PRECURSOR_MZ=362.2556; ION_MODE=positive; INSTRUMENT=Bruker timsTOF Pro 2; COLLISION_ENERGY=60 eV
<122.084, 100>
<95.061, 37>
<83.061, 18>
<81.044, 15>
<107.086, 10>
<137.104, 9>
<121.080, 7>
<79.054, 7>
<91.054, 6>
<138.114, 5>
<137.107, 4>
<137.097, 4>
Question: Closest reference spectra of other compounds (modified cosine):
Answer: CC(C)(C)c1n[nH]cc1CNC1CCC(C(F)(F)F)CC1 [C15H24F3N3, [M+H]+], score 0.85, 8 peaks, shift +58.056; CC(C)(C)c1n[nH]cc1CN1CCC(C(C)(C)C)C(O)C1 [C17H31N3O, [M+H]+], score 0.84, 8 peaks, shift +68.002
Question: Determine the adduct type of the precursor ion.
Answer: [M+H]+
Question: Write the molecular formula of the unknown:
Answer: C19H31N5O2
Question: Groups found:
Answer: secondary amine, pyrazole
Question: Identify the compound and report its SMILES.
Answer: CC(C)c1noc(C(NCc2c[nH]nc2C(C)(C)C)C2CCOCC2)n1
